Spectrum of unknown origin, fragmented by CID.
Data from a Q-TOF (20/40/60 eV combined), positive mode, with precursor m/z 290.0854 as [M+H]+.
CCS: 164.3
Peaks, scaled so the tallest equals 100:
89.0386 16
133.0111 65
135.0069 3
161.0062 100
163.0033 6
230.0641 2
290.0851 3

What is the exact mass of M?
289.0773
What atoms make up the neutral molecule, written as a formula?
C15H15NO3S
Which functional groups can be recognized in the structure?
ester, amide, methoxy, benzene ring, pyrrolidine, thiophene
Which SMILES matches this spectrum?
COC(=O)C1CCCN1C(=O)c1ccc2sccc2c1
Exam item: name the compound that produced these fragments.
methyl 1-(1-benzothiophene-5-carbonyl)pyrrolidine-2-carboxylate
